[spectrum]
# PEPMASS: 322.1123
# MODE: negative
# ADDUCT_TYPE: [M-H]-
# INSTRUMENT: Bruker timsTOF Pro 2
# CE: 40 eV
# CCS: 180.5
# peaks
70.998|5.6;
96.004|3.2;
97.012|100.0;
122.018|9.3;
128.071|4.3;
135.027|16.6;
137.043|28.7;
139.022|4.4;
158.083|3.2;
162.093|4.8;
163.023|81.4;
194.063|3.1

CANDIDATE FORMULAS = C15H19FN3O2P (-1.0 ppm), C16H21NO4S (+1.4 ppm), C14H24ClFNO2P (-6.6 ppm), C7H20F3N7S2 (+6.8 ppm); 45 CHNOPSFCl formulas within 10 ppm
FORMULA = C16H21NO4S
PRECURSOR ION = C16H20NO4S-
FRAGMENTS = 163.023 C9H7OS-, 137.043 C8H9S-, 135.027 C8H7S-, 122.018 C7H6S-, 97.012 C5H5S-
SMILES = Cc1ccsc1C1CC1C(=O)N(CC(=O)O)C1CCOCC1
NAME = 2-{1-[2-(3-methylthiophen-2-yl)cyclopropyl]-N-(oxan-4-yl)formamido}acetic acid
